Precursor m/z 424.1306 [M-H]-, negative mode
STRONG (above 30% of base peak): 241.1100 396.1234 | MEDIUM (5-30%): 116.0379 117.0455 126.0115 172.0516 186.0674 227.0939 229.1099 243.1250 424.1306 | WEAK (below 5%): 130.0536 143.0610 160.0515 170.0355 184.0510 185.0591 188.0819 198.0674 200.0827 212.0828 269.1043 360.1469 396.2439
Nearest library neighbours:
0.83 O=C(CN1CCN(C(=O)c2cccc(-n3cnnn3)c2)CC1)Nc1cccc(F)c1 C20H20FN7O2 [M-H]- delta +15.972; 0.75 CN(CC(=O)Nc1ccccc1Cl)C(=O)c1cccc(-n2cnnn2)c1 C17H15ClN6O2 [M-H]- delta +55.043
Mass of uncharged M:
425.1367
What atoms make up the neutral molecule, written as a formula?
C20H20ClN7O2
Molecular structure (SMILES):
O=C(CN1CCN(C(=O)c2cccc(-n3cnnn3)c2)CC1)Nc1ccccc1Cl
MS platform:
Bruker timsTOF Pro 2
Which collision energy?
20/40/60 eV combined
CCS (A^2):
195.5
